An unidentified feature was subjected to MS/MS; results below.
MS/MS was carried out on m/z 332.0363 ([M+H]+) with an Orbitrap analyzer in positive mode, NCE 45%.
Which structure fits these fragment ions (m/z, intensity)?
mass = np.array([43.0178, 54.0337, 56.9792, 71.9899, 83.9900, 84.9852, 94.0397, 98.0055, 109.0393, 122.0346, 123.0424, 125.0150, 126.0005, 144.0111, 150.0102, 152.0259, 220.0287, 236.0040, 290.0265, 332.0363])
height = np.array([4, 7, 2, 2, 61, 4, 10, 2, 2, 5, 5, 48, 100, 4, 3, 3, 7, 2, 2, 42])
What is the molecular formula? C14H10ClN5OS. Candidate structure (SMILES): Cc1cc(-c2nn3c(Cc4ccc(Cl)cc4)nnc3s2)no1.
